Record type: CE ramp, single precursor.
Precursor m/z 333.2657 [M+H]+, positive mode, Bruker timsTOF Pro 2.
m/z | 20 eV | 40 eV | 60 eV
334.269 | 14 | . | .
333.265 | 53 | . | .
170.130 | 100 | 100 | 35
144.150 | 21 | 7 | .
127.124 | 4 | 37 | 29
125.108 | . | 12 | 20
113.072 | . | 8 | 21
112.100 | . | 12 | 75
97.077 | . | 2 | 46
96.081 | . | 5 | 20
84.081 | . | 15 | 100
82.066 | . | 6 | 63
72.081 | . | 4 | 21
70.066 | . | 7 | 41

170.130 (C8H16N3O+) dominates at low energy and 84.081 (C5H10N+) at high energy.
What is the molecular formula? C19H32N4O. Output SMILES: C(=O)(NCCc1ccc(C(C)C)cc1)NCC1CN(C)CCN1C.
